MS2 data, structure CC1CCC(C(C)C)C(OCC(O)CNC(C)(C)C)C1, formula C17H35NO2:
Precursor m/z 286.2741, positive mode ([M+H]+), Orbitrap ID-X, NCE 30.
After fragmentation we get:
57.069 11
74.060 8
83.085 33
92.070 100
97.101 4
148.133 14
230.212 7
286.274 19
